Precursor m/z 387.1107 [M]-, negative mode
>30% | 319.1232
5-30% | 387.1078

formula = C23H17NO5
smiles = Cc1ccc(Oc2ccc3c(c2)C(=O)N(c2cc(C(=O)O)ccc2C)C3=O)cc1
instrument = Orbitrap ID-X
collision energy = 15% (normalized)
